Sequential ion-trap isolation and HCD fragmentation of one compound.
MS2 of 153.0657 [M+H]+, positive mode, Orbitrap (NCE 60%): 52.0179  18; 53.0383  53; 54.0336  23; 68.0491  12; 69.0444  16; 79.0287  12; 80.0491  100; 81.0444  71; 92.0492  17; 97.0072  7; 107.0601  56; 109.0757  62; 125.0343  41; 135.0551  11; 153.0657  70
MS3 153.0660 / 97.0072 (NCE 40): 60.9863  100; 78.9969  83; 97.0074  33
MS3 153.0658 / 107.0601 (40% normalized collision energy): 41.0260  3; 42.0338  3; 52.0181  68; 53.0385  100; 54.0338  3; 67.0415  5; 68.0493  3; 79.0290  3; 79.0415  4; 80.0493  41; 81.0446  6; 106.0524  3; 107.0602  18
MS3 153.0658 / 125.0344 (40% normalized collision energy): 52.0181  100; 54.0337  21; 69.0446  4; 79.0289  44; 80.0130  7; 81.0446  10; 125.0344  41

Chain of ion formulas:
C7H9N2O2+, minus CH2O2 gives C6H7N2+
C7H9N2O2+, minus C2H4 gives C5H5N2O2+
- Molecular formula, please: C7H8N2O2
- Best-matching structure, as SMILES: O=C(O)c1cnc2n1CCC2
